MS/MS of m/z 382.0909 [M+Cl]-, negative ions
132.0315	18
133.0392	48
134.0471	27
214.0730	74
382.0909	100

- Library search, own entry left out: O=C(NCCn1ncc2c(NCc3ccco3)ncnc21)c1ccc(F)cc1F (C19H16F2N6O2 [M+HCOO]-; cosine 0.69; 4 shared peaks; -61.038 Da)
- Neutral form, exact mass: 347.1230
- What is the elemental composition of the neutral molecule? C15H17N5O5
- What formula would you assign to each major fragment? 214.0730 C10H8N5O-, 134.0471 C5H4N5-, 133.0392 C5H3N5-
- What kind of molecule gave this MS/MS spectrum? Nucleosides, nucleotides, and analogues > Purine nucleosides
- Metabolite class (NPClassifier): Alkaloids; Pseudoalkaloids
- Does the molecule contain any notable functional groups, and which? alcohol; furan; imidazole; pyrimidine
- Please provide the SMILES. OCC1OC(n2cnc3c(NCc4ccco4)ncnc32)C(O)C1O
- Annotated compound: Kinetin riboside
- What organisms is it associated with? Cocos nucifera
- Which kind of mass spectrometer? Orbitrap ID-X, MSn scans merged into one pseudo-MS2
- CE: stepped or merged NCE 15/20/40/60
